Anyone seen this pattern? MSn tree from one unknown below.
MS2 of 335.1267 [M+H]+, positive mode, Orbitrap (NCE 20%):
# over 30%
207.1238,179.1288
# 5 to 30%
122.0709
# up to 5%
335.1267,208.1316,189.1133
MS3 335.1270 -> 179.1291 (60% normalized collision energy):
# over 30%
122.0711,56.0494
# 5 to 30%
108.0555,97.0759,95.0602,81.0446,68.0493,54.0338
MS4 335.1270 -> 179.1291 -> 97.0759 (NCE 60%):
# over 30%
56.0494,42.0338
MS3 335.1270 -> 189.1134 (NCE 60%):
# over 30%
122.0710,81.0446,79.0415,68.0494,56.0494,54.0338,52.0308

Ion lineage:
C16H20ClN4O2+ -(C7H5ClO2)-> C9H15N4+ -(C4H6N2)-> C5H9N2+
C16H20ClN4O2+ -(C6H7ClO2)-> C10H13N4+
1. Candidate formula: C16H19ClN4O2
2. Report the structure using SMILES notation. Cc1c(C=NNC(=O)C(C)(C)Oc2ccc(Cl)cc2)cnn1C
